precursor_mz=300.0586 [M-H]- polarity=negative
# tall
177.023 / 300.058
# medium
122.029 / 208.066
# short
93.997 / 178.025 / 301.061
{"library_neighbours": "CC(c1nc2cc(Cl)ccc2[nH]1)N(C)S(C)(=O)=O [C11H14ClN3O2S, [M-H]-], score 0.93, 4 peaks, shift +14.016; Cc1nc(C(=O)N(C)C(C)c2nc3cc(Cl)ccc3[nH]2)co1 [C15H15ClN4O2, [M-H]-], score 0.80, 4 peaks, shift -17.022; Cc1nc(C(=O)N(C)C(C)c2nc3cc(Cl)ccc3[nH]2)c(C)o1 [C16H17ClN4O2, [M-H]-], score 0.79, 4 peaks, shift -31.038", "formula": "C12H16ClN3O2S", "groups": "sulfonamide, benzene ring, imidazole, aryl chloride", "smiles": "CCS(=O)(=O)N(C)C(C)c1nc2cc(Cl)ccc2[nH]1", "name": "N-[1-(5-chloro-1H-1,3-benzodiazol-2-yl)ethyl]-N-methylethane-1-sulfonamide", "instrument": "Bruker timsTOF Pro 2", "collision_energy": "20 eV"}
